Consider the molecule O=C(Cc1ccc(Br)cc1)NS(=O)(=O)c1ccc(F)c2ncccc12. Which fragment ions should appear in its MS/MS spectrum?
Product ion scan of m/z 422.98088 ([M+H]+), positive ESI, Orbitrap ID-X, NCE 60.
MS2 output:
123.04783 12
147.04782 90
150.03490 3
151.04280 2
163.04279 8
164.05061 10
168.96483 3
227.02863 100
228.01277 3
